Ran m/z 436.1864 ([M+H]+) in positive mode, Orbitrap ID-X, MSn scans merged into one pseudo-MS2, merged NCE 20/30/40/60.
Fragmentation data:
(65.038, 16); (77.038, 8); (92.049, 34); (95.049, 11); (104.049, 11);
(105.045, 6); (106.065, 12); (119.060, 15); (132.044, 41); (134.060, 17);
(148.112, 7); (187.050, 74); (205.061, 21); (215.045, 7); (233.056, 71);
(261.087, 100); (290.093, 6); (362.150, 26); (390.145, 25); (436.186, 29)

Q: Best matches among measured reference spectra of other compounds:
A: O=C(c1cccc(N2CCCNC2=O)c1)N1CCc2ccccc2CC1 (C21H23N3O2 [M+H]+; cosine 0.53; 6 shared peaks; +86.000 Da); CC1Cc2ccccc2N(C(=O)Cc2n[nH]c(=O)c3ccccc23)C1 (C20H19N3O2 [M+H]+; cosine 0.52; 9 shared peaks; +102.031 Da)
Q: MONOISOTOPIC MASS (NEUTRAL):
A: 435.1794
Q: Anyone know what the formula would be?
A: C24H25N3O5
Q: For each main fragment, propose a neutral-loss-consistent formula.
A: 261.087 C13H13N2O4+; 233.056 C11H9N2O4+; 187.050 C10H7N2O2+; 132.044 C8H6NO+; 92.049 C6H6N+
Q: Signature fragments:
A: 77.038 = phenyl
Q: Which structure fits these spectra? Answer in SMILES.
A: CCOC(=O)c1nn(-c2ccccc2)c(=O)cc1OCC(=O)Nc1ccc(C(C)C)cc1
